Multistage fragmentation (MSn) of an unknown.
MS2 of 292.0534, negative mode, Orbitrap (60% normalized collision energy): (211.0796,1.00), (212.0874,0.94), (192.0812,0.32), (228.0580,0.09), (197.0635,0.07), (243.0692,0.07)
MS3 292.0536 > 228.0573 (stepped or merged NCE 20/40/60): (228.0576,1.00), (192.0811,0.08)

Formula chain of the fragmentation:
C15H12ClFNO2- -(CHFO2)-> C14H11ClN-
ADDUCT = [M-H]-
FORMULA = C15H13ClFNO2
SMILES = Cc1ccc(Nc2c(F)cccc2Cl)c(CC(=O)O)c1
NAME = Lumiracoxib
